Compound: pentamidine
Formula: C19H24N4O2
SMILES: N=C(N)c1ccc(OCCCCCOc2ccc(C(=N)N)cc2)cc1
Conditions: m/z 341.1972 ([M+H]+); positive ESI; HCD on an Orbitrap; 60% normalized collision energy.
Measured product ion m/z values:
**Major, > 30 %** 120.0440 [C7H6NO+]
**Moderate, 5–30 %** 137.0705 [C7H9N2O+], 149.0705 [C8H9N2O+]
**Minor, ≤ 5 %** 69.0695 [C5H9+], 100.1116, 132.0440 [C8H6NO+], 147.0912 [C9H11N2+]
